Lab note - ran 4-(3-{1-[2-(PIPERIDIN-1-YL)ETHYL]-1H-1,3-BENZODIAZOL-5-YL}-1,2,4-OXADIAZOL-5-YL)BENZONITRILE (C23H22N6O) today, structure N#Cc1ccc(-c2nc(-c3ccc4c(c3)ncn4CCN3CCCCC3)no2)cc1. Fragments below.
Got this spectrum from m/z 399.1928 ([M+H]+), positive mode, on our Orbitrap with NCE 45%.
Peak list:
strong (>30%): 112.112 [C7H14N+]
medium (5-30%): 130.028 [C8H4NO+] 110.096 [C7H12N+] 98.096 [C6H12N+] 84.080 [C5H10N+] 69.070 [C5H9+]
weak (<5%): 399.193 [C23H23N6O+] 314.103 [C18H12N5O+] 186.066 58.065 [C3H8N+] 56.049 [C3H6N+] 55.054 [C4H7+]
